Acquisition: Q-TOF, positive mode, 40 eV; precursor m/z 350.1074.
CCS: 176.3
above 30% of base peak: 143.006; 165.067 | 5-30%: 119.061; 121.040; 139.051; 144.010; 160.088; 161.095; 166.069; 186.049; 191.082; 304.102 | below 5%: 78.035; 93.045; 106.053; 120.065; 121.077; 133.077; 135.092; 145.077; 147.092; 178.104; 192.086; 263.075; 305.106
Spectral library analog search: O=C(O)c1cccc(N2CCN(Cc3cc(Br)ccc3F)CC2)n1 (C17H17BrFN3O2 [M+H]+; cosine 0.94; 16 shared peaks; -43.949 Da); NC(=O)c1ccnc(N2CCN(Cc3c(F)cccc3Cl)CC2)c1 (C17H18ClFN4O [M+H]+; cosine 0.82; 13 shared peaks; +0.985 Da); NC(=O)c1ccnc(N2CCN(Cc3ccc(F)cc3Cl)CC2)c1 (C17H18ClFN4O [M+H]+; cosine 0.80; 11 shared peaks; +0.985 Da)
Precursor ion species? [M+H]+
State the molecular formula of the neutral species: C17H17ClFN3O2
Annotate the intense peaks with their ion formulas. 304.102 C16H16ClFN3+; 191.082 C10H11N2O2+; 165.067 C8H9N2O2+; 143.006 C7H5ClF+; 139.051 C6H7N2O2+
What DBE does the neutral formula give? 10
Annotated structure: O=C(O)c1cccc(N2CCN(Cc3c(F)cccc3Cl)CC2)n1
